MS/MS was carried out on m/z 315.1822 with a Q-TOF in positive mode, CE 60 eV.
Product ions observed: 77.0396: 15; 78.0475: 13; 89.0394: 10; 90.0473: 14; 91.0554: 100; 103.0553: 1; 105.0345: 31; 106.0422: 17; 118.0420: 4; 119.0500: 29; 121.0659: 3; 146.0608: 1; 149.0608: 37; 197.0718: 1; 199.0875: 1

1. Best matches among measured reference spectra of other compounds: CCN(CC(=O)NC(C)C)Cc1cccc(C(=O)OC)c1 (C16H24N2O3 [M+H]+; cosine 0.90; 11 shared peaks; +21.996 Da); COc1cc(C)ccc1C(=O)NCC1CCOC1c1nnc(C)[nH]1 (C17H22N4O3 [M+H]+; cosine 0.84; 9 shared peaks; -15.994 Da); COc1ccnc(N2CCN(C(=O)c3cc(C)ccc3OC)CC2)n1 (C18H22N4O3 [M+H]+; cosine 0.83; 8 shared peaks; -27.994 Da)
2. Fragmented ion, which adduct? [M+H]+
3. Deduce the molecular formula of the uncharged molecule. C17H22N4O2
4. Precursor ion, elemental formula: C17H23N4O2+
5. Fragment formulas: 149.0608 C9H9O2+; 119.0500 C8H7O+; 105.0345 C7H5O+; 91.0554 C7H7+; 77.0396 C6H5+
6. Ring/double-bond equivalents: 9
7. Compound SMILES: CCn1cnc2c1CCN(C(=O)c1cc(CN)ccc1OC)C2
